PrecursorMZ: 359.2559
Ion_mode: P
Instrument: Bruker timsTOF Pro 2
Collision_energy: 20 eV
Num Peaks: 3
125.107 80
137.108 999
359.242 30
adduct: [M+H]+
neutral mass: 358.2481
formula: C19H30N6O
smiles: C1CC(=O)N(C)C(c2cnn(C)c2)C1CNCc1c(C)nn(CC)c1C
